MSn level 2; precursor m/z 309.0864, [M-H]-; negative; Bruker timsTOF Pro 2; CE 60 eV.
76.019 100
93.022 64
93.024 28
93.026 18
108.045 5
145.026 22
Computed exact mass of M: 310.0929. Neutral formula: C15H13F3N2O2. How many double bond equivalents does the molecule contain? 9. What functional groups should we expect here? amide; methoxy; benzene ring; pyridine; trifluoromethyl. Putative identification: 6-methoxy-N-{[3-(trifluoromethyl)phenyl]methyl}pyridine-3-carboxamide. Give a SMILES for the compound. COc1ccc(C(=O)NCc2cccc(C(F)(F)F)c2)cn1.
